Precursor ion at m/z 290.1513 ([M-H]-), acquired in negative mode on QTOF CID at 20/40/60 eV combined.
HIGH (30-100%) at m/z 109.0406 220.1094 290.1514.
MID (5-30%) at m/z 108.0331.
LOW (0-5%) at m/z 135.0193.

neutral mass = 291.1583
formula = C15H21N3O3
precursor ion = C15H20N3O3-
groups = amide, pyridine, piperidine
smiles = CCCC(=O)N1CCCCC1C(=O)Nc1cnccc1O
